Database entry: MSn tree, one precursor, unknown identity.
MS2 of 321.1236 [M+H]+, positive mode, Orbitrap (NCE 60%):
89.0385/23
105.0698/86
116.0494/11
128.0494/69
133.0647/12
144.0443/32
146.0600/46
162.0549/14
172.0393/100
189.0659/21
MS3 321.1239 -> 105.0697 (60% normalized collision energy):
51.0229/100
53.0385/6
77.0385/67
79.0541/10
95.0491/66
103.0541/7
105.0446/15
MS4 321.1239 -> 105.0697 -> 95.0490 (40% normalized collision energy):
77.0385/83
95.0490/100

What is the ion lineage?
C19H17N2O3+ -(C11H8N2O3)-> C8H9+
MolecularFormula: C19H16N2O3
Top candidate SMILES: CC1Oc2ccccc2C1NC(=O)c1c[nH]c(=O)c2ccccc12
